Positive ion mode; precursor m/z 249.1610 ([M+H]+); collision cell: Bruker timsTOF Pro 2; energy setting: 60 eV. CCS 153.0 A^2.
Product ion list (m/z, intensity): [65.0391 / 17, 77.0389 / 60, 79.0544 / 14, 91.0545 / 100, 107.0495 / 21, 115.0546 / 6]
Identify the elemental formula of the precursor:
C14H21N2O2+
What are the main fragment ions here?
115.0546 C9H7+; 107.0495 C7H7O+; 91.0545 C7H7+; 79.0544 C6H7+; 77.0389 C6H5+; 65.0391 C5H5+
Fragment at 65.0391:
C5H5+
Fragment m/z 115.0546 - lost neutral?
C5H14N2O2
Based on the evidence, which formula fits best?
C14H20N2O2
From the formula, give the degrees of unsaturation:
6
Canonical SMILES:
CCOc1ccccc1CNC1CCC(=O)NC1
Name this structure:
5-{[(2-ethoxyphenyl)methyl]amino}piperidin-2-one
